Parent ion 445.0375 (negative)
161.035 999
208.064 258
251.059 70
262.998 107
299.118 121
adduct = [M+Cl]-
formula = C17H16F2N4O2S2
precursor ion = C17H16ClF2N4O2S2-
name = 1-[(3-{[(3,5-DIFLUOROPHENYL)METHYL]SULFANYL}-[1,2,4]TRIAZOLO[4,3-A]PYRIDIN-8-YL)SULFONYL]PYRROLIDINE
smiles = O=S(=O)(c1cccn2c(SCc3cc(F)cc(F)c3)nnc12)N1CCCC1
instrument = Orbitrap ID-X
collision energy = NCE 60%
